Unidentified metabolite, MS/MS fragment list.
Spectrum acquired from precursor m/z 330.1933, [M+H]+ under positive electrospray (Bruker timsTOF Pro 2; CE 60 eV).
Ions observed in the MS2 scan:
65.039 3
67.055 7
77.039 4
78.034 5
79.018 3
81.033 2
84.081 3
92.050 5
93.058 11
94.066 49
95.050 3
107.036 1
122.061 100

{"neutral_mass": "329.1852", "precursor_ion": "C17H24N5O2+", "formula": "C17H23N5O2", "rdbe": "9", "smiles": "CNC(=O)c1ccn(C2CCCN(Cc3ccc(OC)nc3)C2)n1"}
